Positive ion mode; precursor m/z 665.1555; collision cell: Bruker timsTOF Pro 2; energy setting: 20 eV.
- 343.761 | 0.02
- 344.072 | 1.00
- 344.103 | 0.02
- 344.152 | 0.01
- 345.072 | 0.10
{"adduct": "[2M+Na]+", "formula": "C13H14F3NO5", "precursor_ion": "C26H28F6N2NaO10+"}
